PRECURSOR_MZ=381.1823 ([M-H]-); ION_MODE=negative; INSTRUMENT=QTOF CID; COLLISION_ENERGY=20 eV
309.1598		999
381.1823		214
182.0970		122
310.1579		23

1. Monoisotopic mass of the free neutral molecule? 382.1893
2. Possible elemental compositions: C22H32ClFS (-0.4 ppm), C22H26N2O4 (+0.8 ppm), C23H22N6 (-2.7 ppm), C15H23FN8O3 (+4.9 ppm); 73 CHNOPSFCl formulas within 10 ppm
3. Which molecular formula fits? C22H26N2O4
4. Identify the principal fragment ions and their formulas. 309.1598 C19H21N2O2-, 182.0970 C13H12N-
5. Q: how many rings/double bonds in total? 11
6. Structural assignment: Cc1ccc2nc(C3CC3)cc(C(=O)N(CCC(=O)O)CC3CCCO3)c2c1
